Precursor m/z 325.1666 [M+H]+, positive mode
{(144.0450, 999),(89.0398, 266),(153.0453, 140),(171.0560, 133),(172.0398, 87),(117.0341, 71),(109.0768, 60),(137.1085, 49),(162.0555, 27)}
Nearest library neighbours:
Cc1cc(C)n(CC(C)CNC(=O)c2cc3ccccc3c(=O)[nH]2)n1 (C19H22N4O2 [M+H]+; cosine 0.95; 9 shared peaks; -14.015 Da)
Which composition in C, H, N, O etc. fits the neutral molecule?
C18H20N4O2
Interpreted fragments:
171.0560 C10H7N2O+; 153.0453 C10H5N2+; 144.0450 C9H6NO+
Any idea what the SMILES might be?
Cc1cc(C)n(CCCNC(=O)c2cc3ccccc3c(=O)[nH]2)n1
Instrument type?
Bruker timsTOF Pro 2
Which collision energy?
60 eV
CCS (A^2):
181.0
